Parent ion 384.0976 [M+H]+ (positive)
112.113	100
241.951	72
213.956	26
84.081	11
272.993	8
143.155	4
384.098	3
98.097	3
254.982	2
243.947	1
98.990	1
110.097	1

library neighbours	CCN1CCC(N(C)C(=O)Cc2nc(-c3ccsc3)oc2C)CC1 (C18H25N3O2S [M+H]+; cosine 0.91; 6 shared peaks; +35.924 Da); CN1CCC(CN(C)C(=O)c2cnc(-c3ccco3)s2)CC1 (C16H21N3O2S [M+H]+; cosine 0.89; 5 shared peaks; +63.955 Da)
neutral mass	383.0893
formula	C17H22ClN3OS2
fragments	241.951 C9H5ClNOS2+; 213.956 C8H5ClNS2+; 112.113 C7H14N+
smiles	CCN1CCCC1CN(C)C(=O)Cc1csc(-c2ccc(Cl)s2)n1
name	2-[2-(5-chlorothiophen-2-yl)-1,3-thiazol-4-yl]-N-[(1-ethylpyrrolidin-2-yl)methyl]-N-methylacetamide
instrument	Bruker timsTOF Pro 2
collision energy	40 eV
ccs	183.2
